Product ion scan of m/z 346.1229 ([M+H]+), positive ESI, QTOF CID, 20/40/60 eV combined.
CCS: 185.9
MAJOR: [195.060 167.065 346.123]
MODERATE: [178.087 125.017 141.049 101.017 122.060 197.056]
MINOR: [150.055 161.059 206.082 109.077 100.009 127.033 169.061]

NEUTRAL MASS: 345.1147
PRECURSOR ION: C17H20N3O3S+
FRAGMENTS: 195.060 C9H11N2OS+; 178.087 C10H12NO2+; 167.065 C8H11N2S+; 150.055 C8H8NO2+; 141.049 C6H9N2S+; 125.017 C5H5N2S+; 122.060 C7H8NO+; 101.017 C3H5N2S+
FORMULA: C17H19N3O3S
SMILES: CC(Sc1nccn1C1CC1)C(=O)Nc1ccc2c(c1)OCCO2
